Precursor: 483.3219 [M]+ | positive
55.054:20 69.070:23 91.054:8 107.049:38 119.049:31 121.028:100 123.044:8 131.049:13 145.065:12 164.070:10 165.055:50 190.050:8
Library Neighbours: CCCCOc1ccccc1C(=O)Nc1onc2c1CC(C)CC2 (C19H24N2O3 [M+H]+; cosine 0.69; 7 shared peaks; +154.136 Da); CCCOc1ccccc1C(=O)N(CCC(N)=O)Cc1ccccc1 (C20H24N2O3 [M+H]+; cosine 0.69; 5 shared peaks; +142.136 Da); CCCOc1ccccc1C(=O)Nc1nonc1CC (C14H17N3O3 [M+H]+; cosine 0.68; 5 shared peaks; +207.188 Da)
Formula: C29H43N2O4+
Fragments: 121.028 C7H5O2+; 119.049 C8H7O+; 107.049 C7H7O+
Smiles: CCCCCCCCOc1ccccc1C(=O)Nc1ccc(C(=O)OCC[N+](C)(CC)CC)cc1
Name: Otilonium
Instrument: Orbitrap ID-X
Collision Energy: 60% (normalized)
